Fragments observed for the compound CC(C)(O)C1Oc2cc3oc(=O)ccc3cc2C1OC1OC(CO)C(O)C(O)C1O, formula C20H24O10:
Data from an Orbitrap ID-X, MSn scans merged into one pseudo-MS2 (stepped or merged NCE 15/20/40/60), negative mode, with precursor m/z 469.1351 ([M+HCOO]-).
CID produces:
BEGIN PEAKS
44.9978; 9.0 = CHO2-
59.0136; 50.7 = C2H3O2-
71.0137; 20.3 = C3H3O2-
89.0243; 18.7 = C3H5O3-
101.0244; 11.8 = C4H5O3-
113.0245; 11.0 = C5H5O3-
132.0216; 15.1 = C8H4O2-
160.0165; 28.4 = C9H4O3-
161.0243; 17.8 = C9H5O3-
185.0240; 40.6 = C11H5O3-
189.0189; 31.3 = C10H5O4-
203.0345; 59.1 = C11H7O4-
215.0705; 12.0 = C13H11O3-
243.0651; 75.6 = C14H11O4-
261.0755; 70.4 = C14H13O5-
423.1276; 100.0 = C20H23O10-
END PEAKS
